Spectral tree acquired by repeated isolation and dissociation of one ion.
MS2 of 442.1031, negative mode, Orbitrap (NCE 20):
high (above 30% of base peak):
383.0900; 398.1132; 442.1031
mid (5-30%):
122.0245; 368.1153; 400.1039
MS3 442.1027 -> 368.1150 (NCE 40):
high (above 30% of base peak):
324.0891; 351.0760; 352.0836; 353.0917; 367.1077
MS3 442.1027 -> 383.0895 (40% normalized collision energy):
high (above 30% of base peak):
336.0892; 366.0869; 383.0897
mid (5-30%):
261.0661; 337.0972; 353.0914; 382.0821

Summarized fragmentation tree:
C24H16N3O6- -(CNO3)-> C23H16N2O3-
Question: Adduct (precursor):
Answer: [M-H]-
Question: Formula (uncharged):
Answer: C24H17N3O6
Question: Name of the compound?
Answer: QNZ46
Question: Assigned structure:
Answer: COc1ccc2nc(C=Cc3cccc([N+](=O)[O-])c3)n(-c3ccc(C(=O)O)cc3)c(=O)c2c1
